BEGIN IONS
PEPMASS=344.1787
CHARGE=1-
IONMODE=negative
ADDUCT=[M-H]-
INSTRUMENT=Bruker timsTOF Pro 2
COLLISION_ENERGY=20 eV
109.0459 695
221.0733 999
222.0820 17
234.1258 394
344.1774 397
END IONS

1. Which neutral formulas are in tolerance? C19H24FN3O2 (+2.1 ppm), C19H27N3OS (-4.4 ppm), C15H20FN9 (+9.9 ppm); 41 CHNOPSFCl formulas within 10 ppm
2. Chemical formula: C19H24FN3O2
3. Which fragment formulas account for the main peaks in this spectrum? 234.1258 C12H16N3O2-, 221.0733 C11H10FN2O2-, 109.0459 C7H6F-
4. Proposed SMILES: C(CNC(=O)N1CC2CC=CCC2C1)NC(=O)Cc1cccc(F)c1
5. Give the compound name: N-{2-[(2,3,3a,4,7,7a-hexahydro-1H-isoindole-2-carbonyl)amino]ethyl}-2-(3-fluorophenyl)acetamide
